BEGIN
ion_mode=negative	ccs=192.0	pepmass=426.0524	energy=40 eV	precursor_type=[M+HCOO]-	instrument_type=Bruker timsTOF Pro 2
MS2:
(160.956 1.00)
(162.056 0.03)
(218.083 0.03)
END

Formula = C18H17Cl2NO4
Smiles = O=C1CCc2ccc(OCC(O)COc3c(Cl)cccc3Cl)cc2N1
